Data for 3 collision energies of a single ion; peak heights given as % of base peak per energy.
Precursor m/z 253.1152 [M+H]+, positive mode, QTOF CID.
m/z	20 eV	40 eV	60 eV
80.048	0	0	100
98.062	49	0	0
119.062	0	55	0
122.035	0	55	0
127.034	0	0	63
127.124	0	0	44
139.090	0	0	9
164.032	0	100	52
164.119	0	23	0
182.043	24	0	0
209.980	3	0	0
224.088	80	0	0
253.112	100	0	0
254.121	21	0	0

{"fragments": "224.088 C12H12F2NO+, 164.032 C9H4F2N+, 127.034 C7H5F2+, 98.062 C5H8NO+, 80.048 C5H6N+", "formula": "C13H14F2N2O", "smiles": "c1c(F)cc2c(c1F)CCN2C(=O)C1CCNC1"}
